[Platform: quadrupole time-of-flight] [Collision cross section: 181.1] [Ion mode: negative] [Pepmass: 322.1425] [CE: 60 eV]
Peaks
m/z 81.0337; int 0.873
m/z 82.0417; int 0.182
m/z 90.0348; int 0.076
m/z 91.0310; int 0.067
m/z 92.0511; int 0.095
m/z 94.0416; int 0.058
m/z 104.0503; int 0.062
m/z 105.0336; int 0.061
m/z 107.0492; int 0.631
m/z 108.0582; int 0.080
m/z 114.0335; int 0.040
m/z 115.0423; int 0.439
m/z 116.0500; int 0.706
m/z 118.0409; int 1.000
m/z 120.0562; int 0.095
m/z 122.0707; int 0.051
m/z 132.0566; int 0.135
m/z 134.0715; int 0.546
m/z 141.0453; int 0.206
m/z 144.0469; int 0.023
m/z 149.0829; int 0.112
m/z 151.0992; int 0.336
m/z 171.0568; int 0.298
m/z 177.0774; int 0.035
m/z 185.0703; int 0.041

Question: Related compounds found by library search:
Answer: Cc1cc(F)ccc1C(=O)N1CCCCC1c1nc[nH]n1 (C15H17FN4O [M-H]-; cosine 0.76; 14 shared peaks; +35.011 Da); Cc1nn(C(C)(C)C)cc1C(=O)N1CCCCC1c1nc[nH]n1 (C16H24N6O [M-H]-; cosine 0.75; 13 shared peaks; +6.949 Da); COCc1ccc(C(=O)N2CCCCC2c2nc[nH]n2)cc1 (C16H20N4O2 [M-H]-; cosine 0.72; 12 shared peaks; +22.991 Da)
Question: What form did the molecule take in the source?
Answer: [M-H]-
Question: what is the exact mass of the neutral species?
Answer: 323.1495
Question: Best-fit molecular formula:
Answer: C16H17N7O
Question: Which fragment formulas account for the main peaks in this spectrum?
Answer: 134.0715 C7H8N3-, 118.0409 C6H4N3-, 116.0500 C8H6N-, 107.0492 C7H7O-, 81.0337 C5H5O-
Question: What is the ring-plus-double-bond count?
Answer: 12
Question: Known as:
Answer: 1-[4-(1H-1,2,3-triazol-1-yl)benzoyl]-2-(4H-1,2,4-triazol-3-yl)piperidine
Question: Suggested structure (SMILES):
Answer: O=C(c1ccc(-n2ccnn2)cc1)N1CCCCC1c1nnc[nH]1
